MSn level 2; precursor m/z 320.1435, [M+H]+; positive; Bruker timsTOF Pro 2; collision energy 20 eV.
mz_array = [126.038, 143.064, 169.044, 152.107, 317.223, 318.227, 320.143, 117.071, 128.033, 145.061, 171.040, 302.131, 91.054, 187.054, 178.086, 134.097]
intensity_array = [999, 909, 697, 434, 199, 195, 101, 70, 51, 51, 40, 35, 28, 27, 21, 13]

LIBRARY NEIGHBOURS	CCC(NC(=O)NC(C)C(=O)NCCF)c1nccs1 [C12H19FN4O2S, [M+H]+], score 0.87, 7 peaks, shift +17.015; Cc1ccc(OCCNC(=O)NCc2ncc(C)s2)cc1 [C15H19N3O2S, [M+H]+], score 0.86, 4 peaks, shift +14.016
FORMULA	C16H21N3O2S
FRAGMENTS	169.044 C7H9N2OS+; 152.107 C9H14NO+; 143.064 C6H11N2S+; 126.038 C6H8NS+; 117.071 C9H9+
DIAGNOSTIC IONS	91.054 = benzyl/tropylium
SMILES	Cc1nc(CNC(=O)NC(CO)Cc2ccccc2)sc1C
NAME	3-[(4,5-dimethyl-1,3-thiazol-2-yl)methyl]-1-(1-hydroxy-3-phenylpropan-2-yl)urea
